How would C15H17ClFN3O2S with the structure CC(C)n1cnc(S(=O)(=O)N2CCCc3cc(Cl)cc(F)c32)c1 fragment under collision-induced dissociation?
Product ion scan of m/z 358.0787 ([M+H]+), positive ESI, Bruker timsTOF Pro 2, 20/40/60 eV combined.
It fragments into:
<pre>
135.0487 ... 2
148.0563 ... 5 "C9H7FN+"
149.0640 ... 7
150.0711 ... 4 "C9H9FN+"
170.0174 ... 3 "C8H6ClFN+"
184.0328 ... 45 "C9H8ClFN+"
185.0407 ... 100
358.0795 ... 10 "C15H18ClFN3O2S+"
</pre>
CCS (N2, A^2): 180.2
